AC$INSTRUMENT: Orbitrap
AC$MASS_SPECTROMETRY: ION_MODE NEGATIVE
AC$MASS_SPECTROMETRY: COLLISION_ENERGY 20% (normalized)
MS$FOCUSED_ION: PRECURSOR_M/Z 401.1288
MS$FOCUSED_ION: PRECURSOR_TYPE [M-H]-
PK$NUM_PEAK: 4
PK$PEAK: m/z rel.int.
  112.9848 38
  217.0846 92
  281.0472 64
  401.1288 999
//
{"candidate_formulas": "C19H22N4O4S (-0.2 ppm), C12H25ClFN6O4P (+3.3 ppm), C17H29Cl2FO5 (-3.8 ppm); 80 CHNOPSFCl formulas within 5 ppm", "formula": "C19H22N4O4S", "fragments": "217.0846 C11H11N3O2-", "smiles": "CCN(c1ccccc1)S(=O)(=O)c1cc(-c2[nH]ncc2C(=O)N(C)C)oc1C", "name": "5-{4-[ETHYL(PHENYL)SULFAMOYL]-5-METHYLFURAN-2-YL}-N,N-DIMETHYL-1H-PYRAZOLE-4-CARBOXAMIDE"}
